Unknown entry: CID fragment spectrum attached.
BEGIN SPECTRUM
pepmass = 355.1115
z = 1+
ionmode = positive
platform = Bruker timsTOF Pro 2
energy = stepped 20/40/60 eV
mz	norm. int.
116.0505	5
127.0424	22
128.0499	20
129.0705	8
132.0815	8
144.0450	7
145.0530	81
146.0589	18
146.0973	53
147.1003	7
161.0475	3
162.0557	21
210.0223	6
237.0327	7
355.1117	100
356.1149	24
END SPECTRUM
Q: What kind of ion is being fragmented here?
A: [M+H]+
Q: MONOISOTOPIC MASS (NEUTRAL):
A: 354.1038
Q: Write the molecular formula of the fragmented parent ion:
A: C19H19N2O3S+
Q: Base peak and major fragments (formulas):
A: 146.0973 C10H12N+; 145.0530 C9H7NO+; 132.0815 C9H10N+; 129.0705 C10H9+; 128.0499 C9H6N+
Q: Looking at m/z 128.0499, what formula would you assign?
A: C9H6N+
Q: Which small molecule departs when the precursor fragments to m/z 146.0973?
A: C9H7NO3S
Q: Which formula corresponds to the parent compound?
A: C19H18N2O3S
Q: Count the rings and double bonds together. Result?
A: 12
Q: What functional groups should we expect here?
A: sulfonamide; benzene ring; pyridine
Q: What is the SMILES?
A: CC1c2ccccc2CCN1S(=O)(=O)c1ccc2[nH]c(=O)ccc2c1
